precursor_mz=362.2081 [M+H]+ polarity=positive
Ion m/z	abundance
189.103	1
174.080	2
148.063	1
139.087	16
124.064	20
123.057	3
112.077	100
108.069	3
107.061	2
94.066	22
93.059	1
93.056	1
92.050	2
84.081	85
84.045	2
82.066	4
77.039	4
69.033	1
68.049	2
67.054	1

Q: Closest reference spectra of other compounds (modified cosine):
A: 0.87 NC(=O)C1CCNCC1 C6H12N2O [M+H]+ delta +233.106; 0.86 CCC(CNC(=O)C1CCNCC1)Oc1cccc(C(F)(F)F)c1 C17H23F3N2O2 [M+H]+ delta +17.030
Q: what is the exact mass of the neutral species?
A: 361.2002
Q: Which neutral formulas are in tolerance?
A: C19H27N3O4 (+1.8 ppm), C16H31N3O4S (-7.5 ppm), C15H23N9O2 (+9.3 ppm); 37 CHNOPSFCl formulas within 10 ppm
Q: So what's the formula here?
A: C19H27N3O4
Q: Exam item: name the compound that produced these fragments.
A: N-(3-acetamido-4-methoxyphenyl)-1-(2-methylpropanoyl)piperidine-4-carboxamide
Q: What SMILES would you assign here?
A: COc1ccc(NC(=O)C2CCN(C(=O)C(C)C)CC2)cc1NC(C)=O
Q: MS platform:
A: Bruker timsTOF Pro 2
Q: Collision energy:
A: 60 eV
Q: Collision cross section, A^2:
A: 182.8
